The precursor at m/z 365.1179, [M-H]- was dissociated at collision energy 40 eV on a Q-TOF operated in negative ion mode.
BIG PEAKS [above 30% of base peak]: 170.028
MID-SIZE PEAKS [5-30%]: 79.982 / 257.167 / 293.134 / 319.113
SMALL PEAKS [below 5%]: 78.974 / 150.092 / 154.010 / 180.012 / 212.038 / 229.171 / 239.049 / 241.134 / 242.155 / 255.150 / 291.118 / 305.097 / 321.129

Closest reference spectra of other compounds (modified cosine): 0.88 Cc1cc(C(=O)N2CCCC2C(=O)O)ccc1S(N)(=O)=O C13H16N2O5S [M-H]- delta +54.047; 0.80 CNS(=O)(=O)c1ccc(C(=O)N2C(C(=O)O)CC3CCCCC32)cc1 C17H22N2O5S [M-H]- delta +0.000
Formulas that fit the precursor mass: C17H22N2O5S (+0.6 ppm), C11H20F5N4O2P (+2.1 ppm), C10H19F5N6OS (-2.6 ppm), C10H20ClFN10S (-3.8 ppm), C15H19FN6O2S (-6.1 ppm); 114 CHNOPSFCl formulas within 10 ppm
Chemical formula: C17H22N2O5S
Product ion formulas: 319.113 C16H19N2O3S-, 293.134 C15H21N2O2S-, 242.155 C16H20NO-, 170.028 C7H8NO2S-, 79.982 H2NO2S-
Which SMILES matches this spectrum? Cc1cc(C(=O)N2C(C(=O)O)CC3CCCCC32)ccc1S(N)(=O)=O
Library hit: 1-(3-methyl-4-sulfamoylbenzoyl)-octahydro-1H-indole-2-carboxylic acid
